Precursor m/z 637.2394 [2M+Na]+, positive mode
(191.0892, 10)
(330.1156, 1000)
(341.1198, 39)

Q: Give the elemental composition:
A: C11H16F3N5O2
Q: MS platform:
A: Bruker timsTOF Pro 2
Q: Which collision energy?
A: 20/40/60 eV combined
Q: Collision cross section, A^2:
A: 237.6
